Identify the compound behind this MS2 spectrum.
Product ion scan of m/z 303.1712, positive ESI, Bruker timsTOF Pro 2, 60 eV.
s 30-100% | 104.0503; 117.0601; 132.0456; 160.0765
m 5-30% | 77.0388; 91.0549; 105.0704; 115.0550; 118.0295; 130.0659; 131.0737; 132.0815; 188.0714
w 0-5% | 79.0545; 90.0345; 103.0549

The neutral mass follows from [M+H]+ as 303.1712 - 1.0073 = 302.1639 Da.
22 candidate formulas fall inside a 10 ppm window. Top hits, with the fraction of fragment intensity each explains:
C8H24FN6O3P +2.5 ppm, 59%
C17H22N2O3 +2.9 ppm, 86%
C15H19FN6 -5.3 ppm, 40%
C11H23N6O2P +6.3 ppm, 42%
C10H19FN8O2 +8.0 ppm, 34%
Note: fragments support C17H22N2O3 best. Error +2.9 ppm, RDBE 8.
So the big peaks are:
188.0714 C11H10NO2+, loss of C6H13NO
160.0765 C10H10NO+, loss of C7H13NO2
132.0815 C9H10N+, loss of C8H13NO3
132.0456 C8H6NO+, loss of C9H17NO2
131.0737 C9H9N+, loss of C8H14NO3
130.0659 C9H8N+, loss of C8H15NO3
115.0550 C9H7+, loss of C8H16N2O3
104.0503 C7H6N+, loss of C10H17NO3
77.0388 C6H5+, loss of C11H18N2O3; phenyl
Formula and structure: C17H22N2O3; O=C(c1cccc(N2CCCC2=O)c1)N1CCCC(O)CC1
